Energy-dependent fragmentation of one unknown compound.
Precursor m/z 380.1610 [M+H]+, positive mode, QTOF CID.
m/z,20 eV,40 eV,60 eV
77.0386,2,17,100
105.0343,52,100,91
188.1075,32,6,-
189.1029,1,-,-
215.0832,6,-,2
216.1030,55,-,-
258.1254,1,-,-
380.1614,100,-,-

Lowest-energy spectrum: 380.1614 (C21H22N3O4+) on top. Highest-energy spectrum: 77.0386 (C6H5+) on top.
- Fragmentation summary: 216.1030 C13H14NO2+; 188.1075 C12H14NO+; 105.0343 C7H5O+; 77.0386 C6H5+
- What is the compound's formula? C21H21N3O4
- Putative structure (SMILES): Cn1c(=O)oc2ccc(NC(=O)C3CCN(C(=O)c4ccccc4)CC3)cc21
